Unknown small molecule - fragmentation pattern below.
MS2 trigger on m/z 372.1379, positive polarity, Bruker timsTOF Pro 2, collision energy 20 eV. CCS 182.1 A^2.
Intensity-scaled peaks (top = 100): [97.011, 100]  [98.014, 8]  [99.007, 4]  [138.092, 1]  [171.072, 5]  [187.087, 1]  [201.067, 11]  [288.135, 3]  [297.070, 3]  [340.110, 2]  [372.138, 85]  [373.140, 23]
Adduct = [M+H]+
Fragments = 201.067 C11H9N2O2+; 171.072 C8H13NOS+; 97.011 C5H5S+
Formula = C19H21N3O3S
Rdbe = 11
Groups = amide; methoxy; benzene ring; thiophene
Name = 3-ethyl-N-(2-methoxyethyl)-4-oxo-N-[(thiophen-2-yl)methyl]-3,4-dihydrophthalazine-1-carboxamide
Smiles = CCn1nc(C(=O)N(CCOC)Cc2cccs2)c2ccccc2c1=O
